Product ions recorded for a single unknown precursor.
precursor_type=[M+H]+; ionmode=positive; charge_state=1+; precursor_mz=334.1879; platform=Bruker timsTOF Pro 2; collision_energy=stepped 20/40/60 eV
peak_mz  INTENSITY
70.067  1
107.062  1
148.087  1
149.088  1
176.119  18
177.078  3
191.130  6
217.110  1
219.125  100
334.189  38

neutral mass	333.1801
precursor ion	C16H24N5O3+
fragments	219.125 C11H15N4O+, 191.130 C10H15N4+, 177.078 C8H9N4O+, 176.119 C10H14N3+
formula	C16H23N5O3
rdbe	8
groups	carboxylic acid, urea, pyrrolidine, pyrimidine
smiles	Cc1cc(CNC(=O)N2CCC(C(=O)O)C2)nc(N2CCCC2)n1
